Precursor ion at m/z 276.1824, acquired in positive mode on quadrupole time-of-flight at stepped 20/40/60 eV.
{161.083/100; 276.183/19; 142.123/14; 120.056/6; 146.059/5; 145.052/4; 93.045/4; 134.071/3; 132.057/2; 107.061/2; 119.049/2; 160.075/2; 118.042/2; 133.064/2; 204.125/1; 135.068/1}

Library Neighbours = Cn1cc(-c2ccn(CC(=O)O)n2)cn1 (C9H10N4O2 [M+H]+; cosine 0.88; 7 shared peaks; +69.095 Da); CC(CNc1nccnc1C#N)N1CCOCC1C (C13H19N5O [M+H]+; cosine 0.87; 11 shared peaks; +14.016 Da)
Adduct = [M+H]+
Formula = C14H21N5O
Precursor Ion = C14H22N5O+
Groups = tertiary amine, nitrile, morpholine
Smiles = CN(CCN1CCOC(C)(C)C1)c1nccnc1C#N
